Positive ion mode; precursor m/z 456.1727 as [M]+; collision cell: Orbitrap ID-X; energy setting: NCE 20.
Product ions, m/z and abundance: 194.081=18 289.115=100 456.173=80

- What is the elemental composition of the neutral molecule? C28H27NO3P+
- Peak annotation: 289.115 C20H18P+, 194.081 C10H12NO3+
- Enter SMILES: COc1cc(C(=O)NCC[P+](c2ccccc2)(c2ccccc2)c2ccccc2)ccc1O
